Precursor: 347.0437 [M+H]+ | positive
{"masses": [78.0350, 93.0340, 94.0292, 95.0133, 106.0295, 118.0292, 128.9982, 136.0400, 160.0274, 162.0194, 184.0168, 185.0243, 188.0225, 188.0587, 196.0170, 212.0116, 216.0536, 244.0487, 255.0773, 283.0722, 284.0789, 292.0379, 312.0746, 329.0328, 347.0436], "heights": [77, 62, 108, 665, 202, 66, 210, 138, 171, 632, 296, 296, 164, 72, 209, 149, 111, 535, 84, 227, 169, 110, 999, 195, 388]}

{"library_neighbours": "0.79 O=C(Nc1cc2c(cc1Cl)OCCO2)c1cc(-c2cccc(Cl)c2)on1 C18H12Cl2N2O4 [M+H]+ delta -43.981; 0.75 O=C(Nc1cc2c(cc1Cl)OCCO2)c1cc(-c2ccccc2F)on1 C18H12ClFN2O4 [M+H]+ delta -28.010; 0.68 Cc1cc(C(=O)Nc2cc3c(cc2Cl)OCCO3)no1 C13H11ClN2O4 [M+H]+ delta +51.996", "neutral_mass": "346.0356", "candidate_formulas": "C8H13Cl2FN6O4 (+1.4 ppm), C16H11ClN2O5 (+2.2 ppm), C10H3F5N8O (+4.1 ppm), C11H12Cl2N6O3 (+4.7 ppm), C10H12F2O11 (+4.8 ppm); 134 CHNOPSFCl formulas within 10 ppm", "formula": "C16H11ClN2O5", "precursor_ion": "C16H12ClN2O5+", "fragments": "312.0746 C16H12N2O5+; 283.0722 C15H11N2O4+; 184.0168 C8H7ClNO2+; 162.0194 C8H4NO3+; 128.9982 C8HO2+", "smiles": "O=C(Nc1cc2c(cc1Cl)OCCO2)c1cc(-c2ccco2)on1", "name": "N-(7-chloro-2,3-dihydro-1,4-benzodioxin-6-yl)-5-(furan-2-yl)-1,2-oxazole-3-carboxamide", "instrument": "Bruker timsTOF Pro 2", "collision_energy": "20/40/60 eV combined", "ccs": "176.7"}
